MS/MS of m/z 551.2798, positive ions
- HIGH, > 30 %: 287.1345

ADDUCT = [2M+Na]+
FORMULA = C12H19F3N2O
FRAGMENTS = 287.1345 C12H19F3N2NaO+
RDBE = 3
INSTRUMENT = Bruker timsTOF Pro 2
COLLISION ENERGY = 20 eV
CCS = 216.2
